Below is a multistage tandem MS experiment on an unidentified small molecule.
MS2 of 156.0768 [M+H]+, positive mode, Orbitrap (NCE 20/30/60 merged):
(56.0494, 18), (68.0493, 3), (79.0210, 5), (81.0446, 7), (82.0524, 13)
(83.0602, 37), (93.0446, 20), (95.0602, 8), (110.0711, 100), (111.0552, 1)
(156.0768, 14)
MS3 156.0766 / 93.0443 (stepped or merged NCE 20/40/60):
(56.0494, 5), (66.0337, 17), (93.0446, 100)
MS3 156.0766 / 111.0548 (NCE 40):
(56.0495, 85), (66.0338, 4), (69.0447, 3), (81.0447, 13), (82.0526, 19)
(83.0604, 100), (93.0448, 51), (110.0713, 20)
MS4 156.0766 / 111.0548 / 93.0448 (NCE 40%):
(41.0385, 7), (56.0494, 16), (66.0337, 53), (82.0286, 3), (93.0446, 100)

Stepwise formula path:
C6H10N3O2+, minus CH5NO2 gives C5H5N2+
C6H10N3O2+, minus CH3NO gives C5H7N2O+, minus H2O gives C5H5N2+
Q: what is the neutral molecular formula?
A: C6H9N3O2
Q: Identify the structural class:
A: Carboxylic acids and derivatives / Amino acids, peptides, and analogues
Q: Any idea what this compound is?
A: L-histidine
Q: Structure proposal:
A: NC(Cc1cnc[nH]1)C(=O)O
Q: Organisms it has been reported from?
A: Caenorhabditis elegans, Phaseolus vulgaris and others
